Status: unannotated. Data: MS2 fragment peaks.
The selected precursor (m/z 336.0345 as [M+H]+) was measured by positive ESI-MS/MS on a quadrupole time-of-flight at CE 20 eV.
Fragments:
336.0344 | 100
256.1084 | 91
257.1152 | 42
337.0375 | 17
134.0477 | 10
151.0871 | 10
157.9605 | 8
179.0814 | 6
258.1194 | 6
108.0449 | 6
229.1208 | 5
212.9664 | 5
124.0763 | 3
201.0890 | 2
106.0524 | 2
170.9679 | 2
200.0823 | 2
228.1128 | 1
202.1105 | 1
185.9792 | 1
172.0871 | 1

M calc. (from [M+H]+): 336.0345 - 1.0073 = 335.0272 Da
The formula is C14H14BrN3O2 (+0.8 ppm, RDBE 9).
Sub-formulas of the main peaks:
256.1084 C14H14N3O2+, loss of hydrogen bromide (BrH)
229.1208 C13H15N3O+, loss of CBrO
179.0814 C9H11N2O2+, loss of C5H4BrN
157.9605 C5H5BrN+, loss of C9H10N2O2
151.0871 C8H11N2O+, loss of C6H4BrNO
134.0477 C7H6N2O+, loss of C7H9BrNO
108.0449 C6H6NO+, loss of C8H9BrN2O
Substructures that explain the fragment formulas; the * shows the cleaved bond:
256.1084 *c1cnccc1CNC(=O)c1noc2c1CCCC2
179.0814 *CNC(=O)c1noc2c1CCCC2
157.9605 *c1ccncc1Br
134.0477 *C(=O)NCc1ccncc1*
In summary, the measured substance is O=C(NCc1ccncc1Br)c1noc2c1CCCC2, of composition C14H14BrN3O2.
